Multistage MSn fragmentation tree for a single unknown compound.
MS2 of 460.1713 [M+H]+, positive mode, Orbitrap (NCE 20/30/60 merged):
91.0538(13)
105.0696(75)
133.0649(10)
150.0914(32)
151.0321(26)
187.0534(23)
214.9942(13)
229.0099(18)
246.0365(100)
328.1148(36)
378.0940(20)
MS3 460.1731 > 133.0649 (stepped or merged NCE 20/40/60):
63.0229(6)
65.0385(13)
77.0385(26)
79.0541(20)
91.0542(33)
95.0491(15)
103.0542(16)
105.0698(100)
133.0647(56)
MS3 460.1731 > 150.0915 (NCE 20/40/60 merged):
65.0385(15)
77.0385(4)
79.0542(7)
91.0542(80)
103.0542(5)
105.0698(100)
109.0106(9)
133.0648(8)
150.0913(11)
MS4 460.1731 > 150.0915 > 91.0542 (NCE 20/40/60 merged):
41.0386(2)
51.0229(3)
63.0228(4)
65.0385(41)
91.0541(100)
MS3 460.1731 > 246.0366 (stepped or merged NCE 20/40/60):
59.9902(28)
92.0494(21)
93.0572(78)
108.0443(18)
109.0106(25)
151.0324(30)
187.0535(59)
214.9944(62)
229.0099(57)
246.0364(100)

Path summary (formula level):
C23H30N3O3S2+ -(C14H21N3O2S2)-> C9H9O+
C23H30N3O3S2+ -(C14H18N2O2S2)-> C9H12NO+ -(C2H5NO)-> C7H7+
C23H30N3O3S2+ -(C15H18O)-> C8H12N3O2S2+
Question: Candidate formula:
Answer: C23H29N3O3S2
Question: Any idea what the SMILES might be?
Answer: CN(C1CCCCC1)S(=O)(=O)c1ccc(NC(=S)NC(=O)CCc2ccccc2)cc1
Question: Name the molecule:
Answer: N-({4-[cyclohexyl(methyl)sulfamoyl]phenyl}carbamothioyl)-3-phenylpropanamide
